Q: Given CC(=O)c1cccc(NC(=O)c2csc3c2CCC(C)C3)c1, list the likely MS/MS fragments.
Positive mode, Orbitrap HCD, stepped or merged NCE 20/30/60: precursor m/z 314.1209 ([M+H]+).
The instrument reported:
mz,intensity
43.0177,23
58.9947,29
91.0538,143
97.0103,581
105.0693,24
111.0259,22
117.0694,75
119.0487,48
123.0258,27
134.0596,49
149.0415,34
151.0572,121
153.0730,999
162.0548,181
179.0523,755
314.1205,955
